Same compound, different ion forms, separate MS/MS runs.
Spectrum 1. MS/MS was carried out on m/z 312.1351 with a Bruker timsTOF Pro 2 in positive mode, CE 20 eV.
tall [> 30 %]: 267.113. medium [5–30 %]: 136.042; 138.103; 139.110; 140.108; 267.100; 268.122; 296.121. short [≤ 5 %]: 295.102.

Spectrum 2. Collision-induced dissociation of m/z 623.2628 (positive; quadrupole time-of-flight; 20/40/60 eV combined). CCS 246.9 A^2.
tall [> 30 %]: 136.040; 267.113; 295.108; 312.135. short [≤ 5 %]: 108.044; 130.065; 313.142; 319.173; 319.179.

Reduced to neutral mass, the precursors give 311.1278 from 312.1351 as [M+H]+, 311.1278 from 623.2628 as [2M+H]+.
FORMULA: C17H17N3O3
FRAGMENTS: from the [M+H]+ precursor, 296.121 C17H16N2O3+; 268.122 C16H16N2O2+; 136.042 C7H6NO2+
SMILES: Cc1cc(C(=O)N2Cc3ccccc3CC2C(N)=O)cc(=O)[nH]1
